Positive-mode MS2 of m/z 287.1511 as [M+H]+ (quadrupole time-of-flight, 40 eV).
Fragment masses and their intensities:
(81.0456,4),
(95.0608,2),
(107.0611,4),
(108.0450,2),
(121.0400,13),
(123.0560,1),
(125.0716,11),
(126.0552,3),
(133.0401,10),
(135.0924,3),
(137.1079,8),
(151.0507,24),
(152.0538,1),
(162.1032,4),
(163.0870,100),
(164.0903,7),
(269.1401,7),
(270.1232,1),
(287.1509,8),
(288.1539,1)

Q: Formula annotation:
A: C15H18N4O2
Q: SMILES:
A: Cc1cc(NC(=O)c2cnn3c2CC(C)CC3)c[nH]c1=O
